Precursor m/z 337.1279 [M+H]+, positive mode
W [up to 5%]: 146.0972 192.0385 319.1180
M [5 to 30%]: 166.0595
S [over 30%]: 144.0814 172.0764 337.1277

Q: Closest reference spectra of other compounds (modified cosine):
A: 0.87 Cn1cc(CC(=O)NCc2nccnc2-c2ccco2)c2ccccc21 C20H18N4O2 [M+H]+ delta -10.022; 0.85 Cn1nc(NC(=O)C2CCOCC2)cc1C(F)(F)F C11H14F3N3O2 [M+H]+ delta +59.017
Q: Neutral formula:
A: C16H15F3N4O
Q: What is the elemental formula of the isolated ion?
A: C16H16F3N4O+
Q: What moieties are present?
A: amide; benzene ring; indole; pyrazole; trifluoromethyl
Q: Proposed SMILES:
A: Cc1c(C(F)(F)F)n[nH]c1NC(=O)Cc1c[nH]c2cccc(C)c12
Q: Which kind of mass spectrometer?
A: Bruker timsTOF Pro 2
Q: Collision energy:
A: 20 eV
Q: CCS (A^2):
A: 171.2
